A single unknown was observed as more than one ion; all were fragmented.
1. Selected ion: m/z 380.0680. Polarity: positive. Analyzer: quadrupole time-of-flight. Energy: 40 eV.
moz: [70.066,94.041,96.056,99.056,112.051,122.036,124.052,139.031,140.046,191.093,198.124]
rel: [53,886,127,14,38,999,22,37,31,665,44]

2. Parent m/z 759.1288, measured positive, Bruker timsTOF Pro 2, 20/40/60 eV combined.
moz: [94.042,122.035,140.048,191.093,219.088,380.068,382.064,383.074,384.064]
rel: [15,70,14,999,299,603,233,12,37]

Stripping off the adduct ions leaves 379.0607 from 380.0680 as [M+H]+, 379.0608 from 759.1288 as [2M+H]+.
MolecularFormula: C16H15Cl2N5O2. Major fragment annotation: from the [2M+H]+ precursor, 219.088 C10H11N4O2+; 191.093 C9H11N4O+; 122.035 C5H4N3O+. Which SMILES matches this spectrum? Nc1nccnc1C(=O)N1CCCC1C(=O)Nc1cc(Cl)cc(Cl)c1. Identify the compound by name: 1-(3-aminopyrazine-2-carbonyl)-N-(3,5-dichlorophenyl)pyrrolidine-2-carboxamide.
